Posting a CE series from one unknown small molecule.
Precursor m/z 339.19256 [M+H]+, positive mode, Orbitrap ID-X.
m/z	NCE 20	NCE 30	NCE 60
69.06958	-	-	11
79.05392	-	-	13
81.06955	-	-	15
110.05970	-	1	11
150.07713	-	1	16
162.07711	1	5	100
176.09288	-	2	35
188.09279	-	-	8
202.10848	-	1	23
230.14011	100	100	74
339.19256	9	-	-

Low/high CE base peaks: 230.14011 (C12H16N5+) / 162.07711 (C7H8N5+).
Q: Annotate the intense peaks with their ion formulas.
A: 230.14011 C12H16N5+; 202.10848 C10H12N5+; 176.09288 C8H10N5+; 162.07711 C7H8N5+; 150.07713 C6H8N5+; 110.05970 C6H8NO+; 81.06955 C6H9+; 79.05392 C6H7+
Q: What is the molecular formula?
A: C18H22N6O
Q: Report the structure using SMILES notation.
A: Cc1cccnc1OCC1CCN(c2ncnc3c2cnn3C)CC1
